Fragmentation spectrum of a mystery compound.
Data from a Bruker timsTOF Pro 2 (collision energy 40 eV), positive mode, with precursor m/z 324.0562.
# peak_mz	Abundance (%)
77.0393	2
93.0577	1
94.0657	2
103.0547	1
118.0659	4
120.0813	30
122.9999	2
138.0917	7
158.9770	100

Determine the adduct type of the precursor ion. [M+H]+. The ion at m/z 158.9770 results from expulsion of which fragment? C9H11NO2. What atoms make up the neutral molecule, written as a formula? C16H15Cl2NO2. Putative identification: 2-(2,6-dichlorophenyl)-N-(2-hydroxyethyl)-N-phenylacetamide. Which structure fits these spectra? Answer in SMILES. O=C(Cc1c(Cl)cccc1Cl)N(CCO)c1ccccc1.
